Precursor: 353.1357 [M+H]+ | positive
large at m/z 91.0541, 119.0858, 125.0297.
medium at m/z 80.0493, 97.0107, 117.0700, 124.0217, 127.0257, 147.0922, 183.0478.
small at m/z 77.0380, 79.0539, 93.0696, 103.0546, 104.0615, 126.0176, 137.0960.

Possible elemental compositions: C16H24Cl2F2N2 (-0.1 ppm), C9H18ClFN10O2 (-0.7 ppm), C17H24N2O2S2 (+1.4 ppm), C13H20N8S2 (+9.1 ppm); 86 CHNOPSFCl formulas within 10 ppm. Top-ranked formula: C17H24N2O2S2. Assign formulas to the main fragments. 183.0478 C9H11O2S+; 125.0297 C6H7NS+; 124.0217 C6H6NS+; 119.0858 C9H11+; 117.0700 C9H9+; 103.0546 C8H7+; 97.0107 C5H5S+; 91.0541 C7H7+. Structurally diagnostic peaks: 91.0541 = benzyl/tropylium. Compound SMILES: CC(C)c1ccc(S(=O)(=O)NCC(c2cccs2)N(C)C)cc1. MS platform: Bruker timsTOF Pro 2. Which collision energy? 40 eV. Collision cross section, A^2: 185.6.
